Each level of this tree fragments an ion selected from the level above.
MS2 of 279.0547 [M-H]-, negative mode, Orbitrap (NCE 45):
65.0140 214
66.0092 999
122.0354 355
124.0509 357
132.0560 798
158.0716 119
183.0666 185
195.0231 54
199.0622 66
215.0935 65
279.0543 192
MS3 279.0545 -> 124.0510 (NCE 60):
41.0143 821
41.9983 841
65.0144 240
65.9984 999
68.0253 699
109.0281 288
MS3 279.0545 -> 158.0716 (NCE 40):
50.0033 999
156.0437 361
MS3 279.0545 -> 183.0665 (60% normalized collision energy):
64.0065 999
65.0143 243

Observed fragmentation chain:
C11H11N4O3S- -(C6H5NO2S)-> C5H6N3O-
Formula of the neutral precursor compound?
C11H12N4O3S
Can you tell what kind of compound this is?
Benzenesulfonamides
What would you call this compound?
sulfamonomethoxine
Give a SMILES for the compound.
COc1cc(NS(=O)(=O)c2ccc(N)cc2)ncn1
